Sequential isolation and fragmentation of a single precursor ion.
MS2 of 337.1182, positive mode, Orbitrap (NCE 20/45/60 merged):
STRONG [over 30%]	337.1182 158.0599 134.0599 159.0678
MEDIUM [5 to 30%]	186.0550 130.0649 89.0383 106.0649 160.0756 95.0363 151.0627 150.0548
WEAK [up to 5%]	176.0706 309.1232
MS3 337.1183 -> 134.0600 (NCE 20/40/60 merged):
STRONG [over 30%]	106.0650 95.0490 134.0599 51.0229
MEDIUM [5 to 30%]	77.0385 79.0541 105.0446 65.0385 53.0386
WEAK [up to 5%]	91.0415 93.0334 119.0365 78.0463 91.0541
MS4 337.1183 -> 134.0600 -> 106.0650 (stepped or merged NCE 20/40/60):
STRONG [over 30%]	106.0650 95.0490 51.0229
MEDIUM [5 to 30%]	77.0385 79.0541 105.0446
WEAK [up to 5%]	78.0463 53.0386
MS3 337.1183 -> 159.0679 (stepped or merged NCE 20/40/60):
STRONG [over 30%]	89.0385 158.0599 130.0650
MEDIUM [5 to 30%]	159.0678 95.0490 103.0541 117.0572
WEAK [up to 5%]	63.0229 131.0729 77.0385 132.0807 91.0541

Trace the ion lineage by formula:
C19H17N2O4+ -(C11H9NO3)-> C8H8NO+ -(CO)-> C7H8N+
C19H17N2O4+ -(C9H8NO3)-> C10H9NO+
Which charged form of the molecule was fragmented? [M+H]+. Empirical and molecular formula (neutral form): C19H16N2O4. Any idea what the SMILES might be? c1ccc2c(c1)c(C(=O)Nc1ccc3c(c1)OCCO3)cc(=O)n2C. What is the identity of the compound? CeMMEC13.
